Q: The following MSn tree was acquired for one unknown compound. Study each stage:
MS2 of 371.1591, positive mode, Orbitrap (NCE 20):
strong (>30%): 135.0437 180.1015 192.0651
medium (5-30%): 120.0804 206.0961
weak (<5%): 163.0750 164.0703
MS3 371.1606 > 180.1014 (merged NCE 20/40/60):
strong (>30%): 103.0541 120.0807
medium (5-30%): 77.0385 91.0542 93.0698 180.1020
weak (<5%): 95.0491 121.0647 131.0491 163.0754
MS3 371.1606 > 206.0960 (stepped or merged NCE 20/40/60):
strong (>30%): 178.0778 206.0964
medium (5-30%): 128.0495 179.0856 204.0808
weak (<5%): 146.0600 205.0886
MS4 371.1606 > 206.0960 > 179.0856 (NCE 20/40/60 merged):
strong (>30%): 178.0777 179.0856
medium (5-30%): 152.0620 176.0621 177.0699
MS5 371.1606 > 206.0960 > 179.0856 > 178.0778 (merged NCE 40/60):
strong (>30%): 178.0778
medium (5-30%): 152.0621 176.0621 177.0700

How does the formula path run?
C20H23N2O5+ -(C10H9NO3)-> C10H14NO2+
{"adduct": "[M+H]+", "formula": "C20H22N2O5", "smiles": "COC(=O)C(Cc1ccccc1)NC(=O)CNC(=O)c1ccc(OC)cc1"}
